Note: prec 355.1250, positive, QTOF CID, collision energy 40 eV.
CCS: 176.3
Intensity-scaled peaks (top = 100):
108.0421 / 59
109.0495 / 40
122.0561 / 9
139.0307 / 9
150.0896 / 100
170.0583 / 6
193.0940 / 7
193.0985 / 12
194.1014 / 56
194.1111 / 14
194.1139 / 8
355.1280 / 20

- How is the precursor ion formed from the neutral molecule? [M+Na]+
- Computed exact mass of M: 332.1348
- What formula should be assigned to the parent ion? C15H19F3N2NaO3+
- Top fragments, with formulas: 150.0896 C7H13NNaO+; 122.0561 C5H9NNaO+; 109.0495 C4H8NNaO+; 108.0421 C4H7NNaO+
- Interpret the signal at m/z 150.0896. C7H13NNaO+
- Loss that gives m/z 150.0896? C8H6F3NO2
- From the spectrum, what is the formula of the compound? C15H19F3N2O3
- RDBE: 6
- Which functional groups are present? amide; benzene ring; trifluoromethyl
- What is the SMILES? CC(Oc1ccccc1C(F)(F)F)C(=O)NCC(C)(C)C(N)=O
